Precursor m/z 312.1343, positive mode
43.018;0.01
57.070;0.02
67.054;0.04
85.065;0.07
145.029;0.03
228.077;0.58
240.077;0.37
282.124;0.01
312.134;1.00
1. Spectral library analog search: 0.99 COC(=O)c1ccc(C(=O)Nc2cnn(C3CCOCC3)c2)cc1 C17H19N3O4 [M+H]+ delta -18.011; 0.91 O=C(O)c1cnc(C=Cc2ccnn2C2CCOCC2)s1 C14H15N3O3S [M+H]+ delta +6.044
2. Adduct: [M+H]+
3. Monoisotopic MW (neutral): 311.1270
4. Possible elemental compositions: C17H17N3O3 (+0.1 ppm), C8H19FN7O3P (-0.3 ppm), C14H18FN3O4 (-3.6 ppm); 17 CHNOPSFCl formulas within 5 ppm
5. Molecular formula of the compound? C17H17N3O3
6. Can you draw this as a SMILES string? O=C(Nc1cnn(C2CCOCC2)c1)c1cc2ccccc2o1
7. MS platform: Orbitrap ID-X
8. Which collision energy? NCE 20%
